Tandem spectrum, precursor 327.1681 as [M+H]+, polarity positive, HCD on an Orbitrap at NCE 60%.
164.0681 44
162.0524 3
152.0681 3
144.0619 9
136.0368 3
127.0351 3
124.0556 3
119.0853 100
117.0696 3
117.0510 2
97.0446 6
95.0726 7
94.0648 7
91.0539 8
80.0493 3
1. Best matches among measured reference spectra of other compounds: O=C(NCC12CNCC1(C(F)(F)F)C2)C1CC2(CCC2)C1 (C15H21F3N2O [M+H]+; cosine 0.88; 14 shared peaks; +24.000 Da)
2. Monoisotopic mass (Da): 326.1606
3. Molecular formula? C17H21F3N2O
4. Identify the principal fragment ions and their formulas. 164.0681 C7H9F3N+, 144.0619 C7H8F2N+, 119.0853 C9H11+, 95.0726 C6H9N+, 91.0539 C7H7+
5. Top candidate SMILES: CCc1cccc(CC(=O)NCC23CNCC2(C(F)(F)F)C3)c1
